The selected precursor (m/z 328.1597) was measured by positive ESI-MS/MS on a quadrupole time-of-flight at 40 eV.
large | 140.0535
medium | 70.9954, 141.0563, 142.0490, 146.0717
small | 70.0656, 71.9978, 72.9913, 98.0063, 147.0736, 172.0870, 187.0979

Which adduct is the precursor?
[M+H]+
Identify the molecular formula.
C17H21N5S
SMILES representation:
CC(C)c1nc(CN2CCN(c3cc(C#N)ccn3)CC2)cs1
Compound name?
2-(4-{[2-(propan-2-yl)-1,3-thiazol-4-yl]methyl}piperazin-1-yl)pyridine-4-carbonitrile
